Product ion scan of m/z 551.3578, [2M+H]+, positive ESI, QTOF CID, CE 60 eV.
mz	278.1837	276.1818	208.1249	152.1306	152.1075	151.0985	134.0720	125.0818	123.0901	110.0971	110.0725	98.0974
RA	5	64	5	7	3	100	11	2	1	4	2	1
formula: C14H21N5O
precursor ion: C28H43N10O2+
fragments: 276.1818 C14H22N5O+; 152.1306 C9H16N2+; 151.0985 C7H11N4+; 134.0720 C7H8N3+; 110.0971 C7H12N+
smiles: CC1=CCCN(C(=O)C2Cn3c(C)nnc3CN2C)C1
